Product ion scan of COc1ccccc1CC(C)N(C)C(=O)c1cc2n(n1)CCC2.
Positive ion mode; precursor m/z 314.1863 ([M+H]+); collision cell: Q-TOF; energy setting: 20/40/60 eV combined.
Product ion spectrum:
77.0393; 4% "C6H5+"
91.0545; 51% "C7H7+"
93.0705; 5% "C7H9+"
115.0549; 2% "C9H7+"
121.0653; 100% "C8H9O+"
134.0729; 2% "C7H8N3+"
135.0559; 74% "C7H7N2O+"
149.0965; 73% "C10H13O+"
166.0979; 43% "C8H12N3O+"
314.1867; 11% "C18H24N3O2+"
CCS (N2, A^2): 169.0
